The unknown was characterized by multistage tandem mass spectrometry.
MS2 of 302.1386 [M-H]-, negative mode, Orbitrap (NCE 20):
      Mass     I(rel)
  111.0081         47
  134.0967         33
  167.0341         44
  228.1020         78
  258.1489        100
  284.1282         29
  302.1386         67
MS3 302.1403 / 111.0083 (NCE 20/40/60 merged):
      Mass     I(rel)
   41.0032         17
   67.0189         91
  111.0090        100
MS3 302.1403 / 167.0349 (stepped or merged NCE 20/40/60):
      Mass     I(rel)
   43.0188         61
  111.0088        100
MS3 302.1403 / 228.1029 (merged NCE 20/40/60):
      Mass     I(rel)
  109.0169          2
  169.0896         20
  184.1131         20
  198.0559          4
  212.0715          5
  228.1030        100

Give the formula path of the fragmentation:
C17H20NO4-, minus C12H17NO gives C5H3O3-
C17H20NO4-, minus C9H13N gives C8H7O4-
C17H20NO4-, minus C3H6O2 gives C14H14NO2-
- Proposed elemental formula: C17H21NO4
- Which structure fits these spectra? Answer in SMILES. CCc1cccc(C)c1NC(=O)C1C2CCC(O2)C1C(=O)O
